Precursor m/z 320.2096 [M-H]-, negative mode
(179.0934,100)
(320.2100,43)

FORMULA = C16H27N5O2
SMILES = CC(C)(C)c1nc(CNC(=O)N2CCC3(CCOCC3)C2)n[nH]1
INSTRUMENT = Bruker timsTOF Pro 2
COLLISION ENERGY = 20 eV
CCS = 189.4
